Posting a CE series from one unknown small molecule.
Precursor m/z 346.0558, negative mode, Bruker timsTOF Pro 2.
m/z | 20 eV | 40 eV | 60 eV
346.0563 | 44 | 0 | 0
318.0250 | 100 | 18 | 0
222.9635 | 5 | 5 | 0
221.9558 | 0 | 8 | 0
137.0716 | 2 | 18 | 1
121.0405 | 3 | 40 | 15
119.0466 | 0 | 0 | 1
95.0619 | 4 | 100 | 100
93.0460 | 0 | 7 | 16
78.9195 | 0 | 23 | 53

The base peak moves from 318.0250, C14H13BrN3O-, at the lowest energy to 95.0619, C5H7N2-, at the highest.
Question: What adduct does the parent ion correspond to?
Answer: [M-H]-
Question: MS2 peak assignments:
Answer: 318.0250 C14H13BrN3O-; 121.0405 C6H5N2O-; 95.0619 C5H7N2-; 93.0460 C5H5N2-; 78.9195 Br-
Question: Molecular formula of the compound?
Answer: C16H18BrN3O
Question: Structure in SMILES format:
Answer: Cc1cc(CC(=O)NC2(c3ccc(Br)cc3)CCC2)n[nH]1
